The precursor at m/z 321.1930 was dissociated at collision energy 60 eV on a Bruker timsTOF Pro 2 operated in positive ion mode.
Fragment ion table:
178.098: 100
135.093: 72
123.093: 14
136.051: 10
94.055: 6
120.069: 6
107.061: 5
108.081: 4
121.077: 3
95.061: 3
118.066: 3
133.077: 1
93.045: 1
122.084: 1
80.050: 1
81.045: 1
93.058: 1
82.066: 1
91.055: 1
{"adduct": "[M+H]+", "formula": "C16H24N4O3", "smiles": "O=C(NCc1cnc2n1CCCC2)N1CCOC2(CCOC2)C1"}
